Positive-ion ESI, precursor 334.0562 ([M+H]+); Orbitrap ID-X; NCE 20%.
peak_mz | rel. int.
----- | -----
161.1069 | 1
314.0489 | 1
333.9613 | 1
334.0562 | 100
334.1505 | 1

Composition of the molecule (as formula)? C13H11ClF3N3O2.
